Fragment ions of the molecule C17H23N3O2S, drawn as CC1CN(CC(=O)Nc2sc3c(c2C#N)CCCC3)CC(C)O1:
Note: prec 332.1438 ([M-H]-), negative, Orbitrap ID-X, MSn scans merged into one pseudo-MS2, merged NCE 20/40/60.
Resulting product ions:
strong (>30%): 150.0381 [C8H8NS-] 176.0410 [C9H8N2S-] 332.1438 [C17H22N3O2S-]
medium (5-30%): 69.9882 85.0118 106.0663 122.0071 [C6H4NS-] 149.0304 [C8H7NS-] 176.0175 [C9H6NOS-]
weak (<5%): 57.9756 66.0348 [C4H4N-] 115.0302 117.0458 119.9788 [C5N2S-] 148.0099 [C7H4N2S-] 149.0177 [C7H5N2S-]
